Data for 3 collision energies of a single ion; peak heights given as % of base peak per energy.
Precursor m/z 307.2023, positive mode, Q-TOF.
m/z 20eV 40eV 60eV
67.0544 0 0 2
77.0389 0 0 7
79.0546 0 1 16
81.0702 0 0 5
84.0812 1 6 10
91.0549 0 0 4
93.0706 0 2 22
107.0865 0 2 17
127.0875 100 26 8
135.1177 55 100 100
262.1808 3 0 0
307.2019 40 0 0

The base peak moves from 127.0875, C6H11N2O+, at the lowest energy to 135.1177, C10H15+, at the highest.
Q: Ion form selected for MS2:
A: [M+H]+
Q: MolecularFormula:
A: C17H26N2O3
Q: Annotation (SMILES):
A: NC(=O)N1CCCC1COC(=O)C12CC3CC(CC(C3)C1)C2
